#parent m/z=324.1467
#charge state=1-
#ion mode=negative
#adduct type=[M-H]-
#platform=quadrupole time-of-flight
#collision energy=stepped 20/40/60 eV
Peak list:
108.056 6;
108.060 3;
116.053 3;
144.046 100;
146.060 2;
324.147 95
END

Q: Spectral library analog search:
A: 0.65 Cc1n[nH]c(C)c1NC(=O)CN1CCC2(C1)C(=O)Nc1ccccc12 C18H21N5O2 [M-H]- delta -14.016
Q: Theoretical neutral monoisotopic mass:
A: 325.1539
Q: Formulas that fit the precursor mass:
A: C17H19N5O2 (+0.3 ppm), C15H24N3O3P (-4.8 ppm), C12H25FN3O4P (-8.3 ppm); 28 CHNOPSFCl formulas within 10 ppm
Q: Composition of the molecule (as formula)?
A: C17H19N5O2
Q: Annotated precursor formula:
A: C17H18N5O2-
Q: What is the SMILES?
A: CN(Cc1nnc2n1CCC2)C(=O)C1CC(=O)Nc2ccccc21
